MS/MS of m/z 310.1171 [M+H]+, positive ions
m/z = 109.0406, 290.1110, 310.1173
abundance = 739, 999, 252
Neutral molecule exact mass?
309.1089
What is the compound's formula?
C15H14F3N3O
Q: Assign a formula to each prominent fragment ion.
290.1110 C15H14F2N3O+; 109.0406 C5H5N2O+
What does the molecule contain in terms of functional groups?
amide; benzene ring; pyrrolidine; pyrazole; aryl fluoride
Which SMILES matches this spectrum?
Cn1cc(C(=O)N2CCC(F)(c3cc(F)cc(F)c3)C2)cn1
MS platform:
Bruker timsTOF Pro 2
Collision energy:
20 eV
